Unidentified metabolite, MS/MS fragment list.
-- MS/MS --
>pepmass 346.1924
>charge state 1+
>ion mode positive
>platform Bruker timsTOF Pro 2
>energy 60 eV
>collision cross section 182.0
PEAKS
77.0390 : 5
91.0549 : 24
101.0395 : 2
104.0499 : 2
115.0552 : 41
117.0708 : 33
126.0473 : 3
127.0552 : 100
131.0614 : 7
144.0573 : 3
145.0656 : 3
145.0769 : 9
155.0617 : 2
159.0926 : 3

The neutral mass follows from [M+H]+ as 346.1924 - 1.0073 = 345.1851 Da.
My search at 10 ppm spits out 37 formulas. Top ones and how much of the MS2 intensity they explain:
C19H24FN3O2 -0.4 ppm, 99%
C20H28NO2P -1.9 ppm, 90%
C22H23N3O +2.9 ppm, 99%
C19H27N3OS -6.8 ppm, 99%
C15H20FN9 +7.4 ppm, 98%
Parsimony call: C22H23N3O (+2.9 ppm, RDBE 13) beats C19H24FN3O2, which covers the fragments equally but needs more heteroatom kinds.
So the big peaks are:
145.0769 C9H9N2+, loss of C13H15NO
145.0656 C10H9O+, loss of C12H15N3
131.0614 C8H7N2+, loss of C14H17NO
127.0552 C10H7+, loss of C12H17N3O
126.0473 C10H6+, loss of C12H18N3O
117.0708 C9H9+, loss of C13H15N3O
115.0552 C9H7+, loss of C13H17N3O
91.0549 C7H7+, loss of C15H17N3O; benzyl/tropylium
77.0390 C6H5+, loss of C16H19N3O; phenyl
Note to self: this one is N#Cc1ccccc1N1CCCN(C(=O)C2CC2c2ccccc2)CC1, C22H23N3O.
